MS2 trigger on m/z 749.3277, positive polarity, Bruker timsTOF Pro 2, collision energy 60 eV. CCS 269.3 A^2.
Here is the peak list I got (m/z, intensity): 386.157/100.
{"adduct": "[2M+Na]+", "formula": "C20H21N5O2"}
